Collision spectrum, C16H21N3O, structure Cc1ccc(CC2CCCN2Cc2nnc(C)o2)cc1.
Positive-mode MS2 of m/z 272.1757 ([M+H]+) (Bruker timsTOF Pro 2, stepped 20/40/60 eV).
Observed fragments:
188.1441 (100) = C13H18N+;
105.0703 (25) = C8H9+;
70.0656 (7) = C4H8N+;
119.0856 (2) = C9H11+;
77.0385 (2) = C6H5+;
79.0544 (2) = C6H7+
